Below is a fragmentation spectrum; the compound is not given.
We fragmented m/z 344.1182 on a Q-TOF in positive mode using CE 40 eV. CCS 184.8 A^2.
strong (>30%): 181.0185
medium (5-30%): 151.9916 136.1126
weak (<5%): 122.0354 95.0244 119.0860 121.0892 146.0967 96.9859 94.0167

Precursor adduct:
[M+H]+
Ion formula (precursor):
C16H18N5O2S+
What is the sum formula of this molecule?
C16H17N5O2S
Give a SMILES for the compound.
c1(NCC(=O)Nc2c(C)cc(C)cc2C)nnc(-c2ccon2)s1
Compound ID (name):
2-{[5-(1,2-oxazol-3-yl)-1,3,4-thiadiazol-2-yl]amino}-N-(2,4,6-trimethylphenyl)acetamide
